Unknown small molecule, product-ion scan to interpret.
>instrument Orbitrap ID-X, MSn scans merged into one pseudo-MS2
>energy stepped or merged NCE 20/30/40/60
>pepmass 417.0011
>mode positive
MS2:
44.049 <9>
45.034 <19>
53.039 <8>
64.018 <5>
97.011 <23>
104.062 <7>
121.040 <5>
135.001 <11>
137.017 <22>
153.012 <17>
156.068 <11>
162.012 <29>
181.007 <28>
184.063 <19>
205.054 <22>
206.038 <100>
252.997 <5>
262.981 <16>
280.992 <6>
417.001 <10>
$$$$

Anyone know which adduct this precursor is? [M+H]+. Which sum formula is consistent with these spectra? C17H13BrN4O2S. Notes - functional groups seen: amide; lactam; benzene ring; pyridine; piperazine; thiazole; aryl bromide. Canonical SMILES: O=C1NCCN(C(=O)c2nc3cccnc3s2)C1c1cccc(Br)c1.
